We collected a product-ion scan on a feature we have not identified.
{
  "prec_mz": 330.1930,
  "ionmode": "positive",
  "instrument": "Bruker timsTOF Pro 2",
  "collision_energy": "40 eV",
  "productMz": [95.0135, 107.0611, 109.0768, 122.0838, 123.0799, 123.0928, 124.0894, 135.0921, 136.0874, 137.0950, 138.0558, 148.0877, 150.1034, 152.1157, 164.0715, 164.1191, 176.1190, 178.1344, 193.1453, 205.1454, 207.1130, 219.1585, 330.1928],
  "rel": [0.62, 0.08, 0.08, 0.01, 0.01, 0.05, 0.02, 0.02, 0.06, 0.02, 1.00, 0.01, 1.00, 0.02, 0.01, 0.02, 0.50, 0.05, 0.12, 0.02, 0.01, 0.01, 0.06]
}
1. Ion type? [M+H]+
2. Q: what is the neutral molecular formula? C17H23N5O2
3. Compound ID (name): N-{2-[4-(2,6-dimethylpyrimidin-4-yl)piperazin-1-yl]ethyl}furan-2-carboxamide
4. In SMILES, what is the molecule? n1c(C)cc(N2CCN(CCNC(=O)c3ccco3)CC2)nc1C
